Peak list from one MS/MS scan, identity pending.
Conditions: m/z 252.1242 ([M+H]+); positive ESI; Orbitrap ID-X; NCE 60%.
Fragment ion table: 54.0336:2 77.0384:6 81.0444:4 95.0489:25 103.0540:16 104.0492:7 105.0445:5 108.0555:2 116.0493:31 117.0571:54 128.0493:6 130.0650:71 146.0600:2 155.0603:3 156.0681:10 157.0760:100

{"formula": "C14H13N5", "smiles": "c1cc(CNc2cnccn2)nn1-c1ccccc1"}
